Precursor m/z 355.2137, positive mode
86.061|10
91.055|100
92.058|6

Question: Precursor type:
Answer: [M+H]+
Question: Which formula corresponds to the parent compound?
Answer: C20H26N4O2
Question: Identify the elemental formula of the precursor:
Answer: C20H27N4O2+
Question: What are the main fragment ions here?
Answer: 91.055 C7H7+; 86.061 C4H8NO+
Question: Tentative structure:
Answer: CC1(C)CC(C(=O)N2CCOCC2c2ncnn2Cc2ccccc2)C1
Question: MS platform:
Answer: Bruker timsTOF Pro 2
Question: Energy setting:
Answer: 60 eV
Question: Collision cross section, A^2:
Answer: 187.9
